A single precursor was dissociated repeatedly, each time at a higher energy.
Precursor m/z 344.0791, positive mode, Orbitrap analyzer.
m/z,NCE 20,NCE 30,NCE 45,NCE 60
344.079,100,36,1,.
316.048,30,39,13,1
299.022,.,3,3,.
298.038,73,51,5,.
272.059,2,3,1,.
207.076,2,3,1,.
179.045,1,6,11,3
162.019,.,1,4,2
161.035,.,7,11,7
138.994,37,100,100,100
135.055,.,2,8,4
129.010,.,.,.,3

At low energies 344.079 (C17H15ClN3O3+) dominates the spectrum; 138.994 (C7H4ClO+) does so at high energies.
Q: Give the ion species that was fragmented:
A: [M+H]+
Q: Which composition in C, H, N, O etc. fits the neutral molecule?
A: C17H14ClN3O3
Q: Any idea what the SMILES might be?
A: c1ccc(Cl)c(C(=O)Nc2ccn3ncc(C(=O)OCC)c3c2)c1
